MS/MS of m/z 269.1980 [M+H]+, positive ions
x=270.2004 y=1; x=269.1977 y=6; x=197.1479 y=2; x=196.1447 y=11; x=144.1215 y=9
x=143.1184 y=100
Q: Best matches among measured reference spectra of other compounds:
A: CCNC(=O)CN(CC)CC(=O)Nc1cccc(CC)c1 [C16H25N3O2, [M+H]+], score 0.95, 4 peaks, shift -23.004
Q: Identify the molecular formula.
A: C13H24N4O2
Q: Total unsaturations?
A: 4
Q: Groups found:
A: amide, tertiary amine
Q: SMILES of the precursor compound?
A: CCNC(=O)CN(CC)Cc1nnc(C(C)(C)C)o1
Q: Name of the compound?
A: 2-{[(5-tert-butyl-1,3,4-oxadiazol-2-yl)methyl](ethyl)amino}-N-ethylacetamide
Q: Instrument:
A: Bruker timsTOF Pro 2
Q: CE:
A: 20 eV
Q: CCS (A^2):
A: 168.9
